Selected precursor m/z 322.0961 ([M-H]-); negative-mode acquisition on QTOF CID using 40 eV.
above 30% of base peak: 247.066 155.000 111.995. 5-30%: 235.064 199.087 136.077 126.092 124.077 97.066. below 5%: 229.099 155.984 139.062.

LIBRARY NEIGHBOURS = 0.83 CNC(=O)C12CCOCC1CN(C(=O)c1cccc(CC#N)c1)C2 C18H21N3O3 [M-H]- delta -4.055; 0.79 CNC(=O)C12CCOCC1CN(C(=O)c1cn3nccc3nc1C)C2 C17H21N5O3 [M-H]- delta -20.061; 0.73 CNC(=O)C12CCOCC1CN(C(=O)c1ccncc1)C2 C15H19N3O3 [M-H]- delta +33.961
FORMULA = C15H18ClN3O3
PRECURSOR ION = C15H17ClN3O3-
NAME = (3aR,7aR)-2-(5-chloropyridine-3-carbonyl)-N-methyl-octahydropyrano[3,4-c]pyrrole-7a-carboxamide
SMILES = C1C2COCCC2(C(=O)NC)CN1C(=O)c1cncc(Cl)c1
